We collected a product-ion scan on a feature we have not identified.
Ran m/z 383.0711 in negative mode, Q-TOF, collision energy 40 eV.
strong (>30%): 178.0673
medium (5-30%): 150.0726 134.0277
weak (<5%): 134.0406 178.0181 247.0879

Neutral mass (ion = [M-H]-): 383.0711 + 1.0073 = 384.0784 Da.
Formula: C16H17FN2O6S, -2.0 ppm, RDBE 9 (one of 194 candidates at 10 ppm).
The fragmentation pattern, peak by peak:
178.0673 C10H9FNO-, loss of C6H7NO5S
150.0726 C9H9FN-, loss of C7H7NO6S
134.0277 C4H8NO2S-, loss of C12H8FNO4
Product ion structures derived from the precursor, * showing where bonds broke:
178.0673 *C1CCN(c2ccc(F)cc2)C1=O
134.0277 *C1CS(=O)(=O)CCN1*
Formula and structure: C16H17FN2O6S; O=C(O)C1CS(=O)(=O)CCN1C(=O)C1CCN(c2ccc(F)cc2)C1=O
